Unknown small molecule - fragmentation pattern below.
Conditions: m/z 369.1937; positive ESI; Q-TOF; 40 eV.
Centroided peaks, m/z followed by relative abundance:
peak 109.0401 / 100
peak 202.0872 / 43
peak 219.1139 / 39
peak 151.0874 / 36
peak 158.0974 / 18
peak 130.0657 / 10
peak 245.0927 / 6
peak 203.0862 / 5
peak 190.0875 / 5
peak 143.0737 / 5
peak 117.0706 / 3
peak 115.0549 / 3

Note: [M+H]+ assumed; M = 369.1937 - 1.0073 = 368.1864 Da.
Q: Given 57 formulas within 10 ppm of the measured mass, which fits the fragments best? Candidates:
C18H29N2O4P -0.2 ppm, 96%
C17H25FN4O4 +1.2 ppm, 96%
C20H24N4O3 +4.3 ppm, 100%
C17H28N4O3S -4.9 ppm, 98%
C15H25ClN8O +6.6 ppm, 98%
On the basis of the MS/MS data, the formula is C20H24N4O3 (+4.3 ppm; 11 rings and double bonds).
Top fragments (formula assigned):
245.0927 C13H13N2O3+, loss of C7H12N2
219.1139 C12H15N2O2+, loss of C8H10N2O
202.0872 C12H12NO2+, loss of C8H13N3O
158.0974 C11H12N+, loss of C9H13N3O3
151.0874 C8H11N2O+, loss of C12H14N2O2
130.0657 C9H8N+, loss of C11H17N3O3
109.0401 C5H5N2O+, loss of C15H20N2O2
Portions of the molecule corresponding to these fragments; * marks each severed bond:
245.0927 *C(=O)N1CCc2c(cccc2N2CCOC2=O)C1
219.1139 *N1CCc2c(cccc2N2CCOC2=O)C1
202.0872 *CCc1c(C*)cccc1N1CCOC1=O
151.0874 *C(=O)c1cnn(C(C)C)c1C
The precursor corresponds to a C20H24N4O3 species with structure Cc1c(C(=O)N2CCc3c(cccc3N3CCOC3=O)C2)cnn1C(C)C.
